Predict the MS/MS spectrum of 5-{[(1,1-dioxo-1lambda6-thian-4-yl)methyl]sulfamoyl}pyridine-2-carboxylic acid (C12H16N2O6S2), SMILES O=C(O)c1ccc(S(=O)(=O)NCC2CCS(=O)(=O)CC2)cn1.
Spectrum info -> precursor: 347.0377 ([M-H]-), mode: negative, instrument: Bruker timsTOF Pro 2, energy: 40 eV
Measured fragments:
strong (>30%): 141.9966 157.0075 239.0858 303.0477
weak (<5%): 63.9617 78.0339 93.0450
CCS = 176.6
